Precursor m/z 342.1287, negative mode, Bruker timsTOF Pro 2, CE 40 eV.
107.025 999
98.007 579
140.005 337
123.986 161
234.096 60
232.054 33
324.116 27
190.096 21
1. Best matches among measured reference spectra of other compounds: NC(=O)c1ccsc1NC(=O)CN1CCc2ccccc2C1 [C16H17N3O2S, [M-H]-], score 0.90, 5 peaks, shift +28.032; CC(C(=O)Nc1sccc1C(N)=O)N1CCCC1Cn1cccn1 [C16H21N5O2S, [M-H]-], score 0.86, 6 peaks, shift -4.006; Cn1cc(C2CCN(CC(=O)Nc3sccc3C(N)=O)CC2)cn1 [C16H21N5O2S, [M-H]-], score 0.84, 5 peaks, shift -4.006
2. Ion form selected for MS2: [M-H]-
3. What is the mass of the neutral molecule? 343.1354
4. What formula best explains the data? C18H21N3O2S
5. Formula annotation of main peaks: 232.054 C11H10N3OS-; 140.005 C5H4N2OS-; 123.986 C5H2NOS-; 98.007 C4H4NS-
6. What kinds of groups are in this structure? amide, tertiary amine, benzene ring, pyrrolidine, thiophene
7. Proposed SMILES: NC(=O)c1ccsc1NC(=O)CN1CCCC1Cc1ccccc1
